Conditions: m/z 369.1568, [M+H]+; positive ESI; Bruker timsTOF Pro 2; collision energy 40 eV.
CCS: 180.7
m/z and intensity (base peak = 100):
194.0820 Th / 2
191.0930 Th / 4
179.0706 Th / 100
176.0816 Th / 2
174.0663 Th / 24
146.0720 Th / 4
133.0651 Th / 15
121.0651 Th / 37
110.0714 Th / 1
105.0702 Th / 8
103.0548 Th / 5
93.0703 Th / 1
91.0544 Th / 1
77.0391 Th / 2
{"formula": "C19H20N4O4", "smiles": "O=C(NC(C)c1ccc(OCC(=O)O)cc1)c1cnc2cc(C)nn2c1C"}
